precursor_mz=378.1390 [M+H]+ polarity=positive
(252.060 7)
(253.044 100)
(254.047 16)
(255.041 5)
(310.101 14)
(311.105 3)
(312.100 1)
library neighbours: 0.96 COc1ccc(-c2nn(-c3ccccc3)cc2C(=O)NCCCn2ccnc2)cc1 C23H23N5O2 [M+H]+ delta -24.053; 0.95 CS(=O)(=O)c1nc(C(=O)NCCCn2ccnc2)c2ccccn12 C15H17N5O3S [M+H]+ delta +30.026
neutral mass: 377.1310
candidate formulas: C20H19N5OS (+1.8 ppm), C14H21ClF5N3O (+6.3 ppm), C12H26F2N3O4PS (-8.6 ppm), C13H26Cl2FN3O4 (+8.7 ppm); 100 CHNOPSFCl formulas within 10 ppm
formula: C20H19N5OS
smiles: O=C(NCCCn1ccnc1)c1cn(-c2ccccc2)nc1-c1cccs1
instrument: Bruker timsTOF Pro 2
collision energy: 40 eV
ccs: 195.6
